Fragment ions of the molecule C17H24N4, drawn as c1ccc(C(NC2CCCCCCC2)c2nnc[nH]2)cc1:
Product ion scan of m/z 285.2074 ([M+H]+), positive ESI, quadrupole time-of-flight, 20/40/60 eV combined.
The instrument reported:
>30%: [158.0717]
5-30%: [131.0608; 77.0389; 104.0498]
<5%: [285.2076; 128.1436; 103.0546; 117.0574]
CCS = 171.7
